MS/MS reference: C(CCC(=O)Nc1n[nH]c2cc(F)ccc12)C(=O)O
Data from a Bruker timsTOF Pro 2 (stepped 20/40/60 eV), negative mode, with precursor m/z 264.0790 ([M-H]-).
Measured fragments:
150.0478:100[C7H5FN3-] 264.0793:36[C12H11FN3O3-] 246.0689:14[C12H9FN3O2-] 220.0897:10[C11H11FN3O-] 113.0244:3[C5H5O3-] 176.0267:3[C8H3FN3O-] 149.0396:3 95.0305:2
